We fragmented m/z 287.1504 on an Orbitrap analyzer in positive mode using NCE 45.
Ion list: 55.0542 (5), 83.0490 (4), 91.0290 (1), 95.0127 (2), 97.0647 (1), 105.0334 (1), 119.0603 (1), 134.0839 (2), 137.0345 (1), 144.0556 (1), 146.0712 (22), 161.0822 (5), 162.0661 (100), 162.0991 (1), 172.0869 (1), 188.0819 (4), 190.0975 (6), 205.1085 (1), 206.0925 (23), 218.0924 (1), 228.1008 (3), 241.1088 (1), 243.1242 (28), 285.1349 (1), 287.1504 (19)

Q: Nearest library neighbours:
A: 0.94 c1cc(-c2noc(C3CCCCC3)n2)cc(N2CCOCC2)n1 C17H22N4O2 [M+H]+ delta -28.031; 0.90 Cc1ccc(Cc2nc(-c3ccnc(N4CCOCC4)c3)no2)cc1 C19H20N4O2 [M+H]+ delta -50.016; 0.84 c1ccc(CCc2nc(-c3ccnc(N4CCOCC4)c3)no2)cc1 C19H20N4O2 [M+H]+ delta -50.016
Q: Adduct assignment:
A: [M+H]+
Q: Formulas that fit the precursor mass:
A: C15H18N4O2 (+0.5 ppm), C9H24Cl2N6 (-2.9 ppm), C12H19FN4O3 (-3.5 ppm), C10H19ClN8 (+3.5 ppm); 10 CHNOPSFCl formulas within 5 ppm
Q: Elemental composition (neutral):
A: C15H18N4O2
Q: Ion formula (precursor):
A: C15H19N4O2+
Q: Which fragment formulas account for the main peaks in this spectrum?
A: 243.1242 C13H15N4O+, 146.0712 C8H8N3+, 55.0542 C4H7+
Q: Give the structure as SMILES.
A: O1CCN(c2cc(-c3noc(C4(C)CC4)n3)ccn2)CC1
